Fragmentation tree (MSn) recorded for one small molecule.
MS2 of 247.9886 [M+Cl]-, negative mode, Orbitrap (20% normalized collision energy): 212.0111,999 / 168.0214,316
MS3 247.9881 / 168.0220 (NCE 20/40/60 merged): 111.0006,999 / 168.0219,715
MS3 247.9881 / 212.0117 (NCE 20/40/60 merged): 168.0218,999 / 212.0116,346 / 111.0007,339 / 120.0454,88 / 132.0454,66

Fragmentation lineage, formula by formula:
C9H8Cl2NO3-, minus CHClO2 gives C8H7ClNO-
C9H8Cl2NO3-, minus ClH gives C9H7ClNO3-
{"formula": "C9H8ClNO3", "smiles": "O=C(O)CNC(=O)c1ccc(Cl)cc1"}
